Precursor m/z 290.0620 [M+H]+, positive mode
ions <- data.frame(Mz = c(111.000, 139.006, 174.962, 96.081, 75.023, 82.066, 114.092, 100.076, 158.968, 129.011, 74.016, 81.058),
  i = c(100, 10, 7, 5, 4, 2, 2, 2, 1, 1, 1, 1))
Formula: C12H16ClNO3S
Groups: alcohol, sulfonamide, benzene ring, pyrrolidine, aryl chloride
Smiles: CC1CN(S(=O)(=O)c2ccc(Cl)cc2)CC1CO
Instrument: Bruker timsTOF Pro 2
Collision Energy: 40 eV
Ccs: 157.9
